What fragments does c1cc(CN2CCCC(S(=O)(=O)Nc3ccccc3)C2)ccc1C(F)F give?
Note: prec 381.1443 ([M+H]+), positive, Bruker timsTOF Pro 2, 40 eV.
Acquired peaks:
idx	mass	Relative intensity	ion
1	84.082	7	C5H10N+
2	91.055	12
3	141.052	100	C8H7F2+
4	210.109	2	C12H14F2N+
5	224.125	4	C13H16F2N+
